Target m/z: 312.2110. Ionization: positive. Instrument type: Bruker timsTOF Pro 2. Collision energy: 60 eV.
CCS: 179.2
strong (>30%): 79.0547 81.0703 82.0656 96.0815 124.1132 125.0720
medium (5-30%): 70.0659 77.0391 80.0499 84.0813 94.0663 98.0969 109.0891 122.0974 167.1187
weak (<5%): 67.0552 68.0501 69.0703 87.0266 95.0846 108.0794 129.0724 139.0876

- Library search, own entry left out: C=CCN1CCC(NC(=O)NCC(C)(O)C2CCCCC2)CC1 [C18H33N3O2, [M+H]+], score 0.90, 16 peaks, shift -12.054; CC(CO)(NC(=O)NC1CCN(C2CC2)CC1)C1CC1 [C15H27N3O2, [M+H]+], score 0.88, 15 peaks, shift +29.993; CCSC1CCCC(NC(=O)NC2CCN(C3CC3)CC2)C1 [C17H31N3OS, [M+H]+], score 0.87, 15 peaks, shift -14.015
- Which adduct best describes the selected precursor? [M+H]+
- Monoisotopic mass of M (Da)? 311.2031
- Which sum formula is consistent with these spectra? C16H29N3OS
- Product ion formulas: 125.0720 C6H9N2O+; 124.1132 C8H14N+; 82.0656 C5H8N+; 81.0703 C6H9+; 79.0547 C6H7+
- Fingerprint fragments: 84.0813 = tetrahydropyridinium (piperidine type)
- Give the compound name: 3-[2-(methylsulfanyl)cyclohexyl]-1-[1-(prop-2-en-1-yl)piperidin-4-yl]urea
- Predicted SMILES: C1(SC)CCCCC1NC(=O)NC1CCN(CC=C)CC1
